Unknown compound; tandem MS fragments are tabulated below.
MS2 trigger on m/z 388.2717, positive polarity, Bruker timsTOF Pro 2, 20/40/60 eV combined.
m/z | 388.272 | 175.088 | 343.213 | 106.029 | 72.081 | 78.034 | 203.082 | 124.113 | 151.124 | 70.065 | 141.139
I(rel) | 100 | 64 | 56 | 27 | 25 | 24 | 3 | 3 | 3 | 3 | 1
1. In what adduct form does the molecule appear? [M+H]+
2. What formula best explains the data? C21H33N5O2
3. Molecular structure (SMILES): CN(C)CCN1CCC(CNC(=O)C2CCCN2C(=O)c2ccccn2)CC1
